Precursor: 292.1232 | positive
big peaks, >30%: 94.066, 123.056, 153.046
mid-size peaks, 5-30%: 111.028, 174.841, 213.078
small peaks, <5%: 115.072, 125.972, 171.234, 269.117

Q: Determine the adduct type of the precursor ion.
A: [M+H]+
Q: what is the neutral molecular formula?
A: C13H17N5OS
Q: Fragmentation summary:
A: 123.056 C6H7N2O+
Q: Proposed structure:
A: c1(CC)[nH]ncc1C(=O)NC1CCc2nc(N)sc2C1
Q: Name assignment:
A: N-[(6S)-2-amino-4,5,6,7-tetrahydro-1,3-benzothiazol-6-yl]-5-ethyl-1H-pyrazole-4-carboxamide
Q: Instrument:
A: Bruker timsTOF Pro 2
Q: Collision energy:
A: 40 eV
Q: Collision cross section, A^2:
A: 201.1
